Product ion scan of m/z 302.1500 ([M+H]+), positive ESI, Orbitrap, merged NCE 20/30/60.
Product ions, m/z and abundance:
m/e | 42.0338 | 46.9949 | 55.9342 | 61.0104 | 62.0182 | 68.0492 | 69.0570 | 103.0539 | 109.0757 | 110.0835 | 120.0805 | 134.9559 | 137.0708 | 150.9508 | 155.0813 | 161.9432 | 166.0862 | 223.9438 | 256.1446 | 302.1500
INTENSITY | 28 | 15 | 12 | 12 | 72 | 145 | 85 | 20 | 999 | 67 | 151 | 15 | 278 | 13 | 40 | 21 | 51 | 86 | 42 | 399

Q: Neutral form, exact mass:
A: 301.1426
Q: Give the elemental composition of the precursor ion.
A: C16H20N3O3+
Q: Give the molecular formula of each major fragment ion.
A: 166.0862 C9H12NO2+; 137.0708 C7H9N2O+; 120.0805 C8H10N+; 110.0835 C6H10N2+; 109.0757 C6H9N2+
Q: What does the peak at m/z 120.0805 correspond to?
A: C8H10N+
Q: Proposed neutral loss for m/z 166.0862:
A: C7H8N2O
Q: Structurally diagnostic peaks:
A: 120.0805 = phenylalanine immonium
Q: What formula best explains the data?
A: C16H19N3O3
Q: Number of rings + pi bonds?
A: 9
Q: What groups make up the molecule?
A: carboxylic acid; amide; benzene ring; pyrazole
Q: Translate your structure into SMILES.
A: Cc1n[nH]c(C)c1CC(=O)NC(Cc1ccccc1)C(=O)O
